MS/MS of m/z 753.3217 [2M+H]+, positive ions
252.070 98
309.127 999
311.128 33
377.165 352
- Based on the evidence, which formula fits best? C18H24N4O3S
- Instrument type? Bruker timsTOF Pro 2
- Which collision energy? 60 eV
- CCS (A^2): 255.8
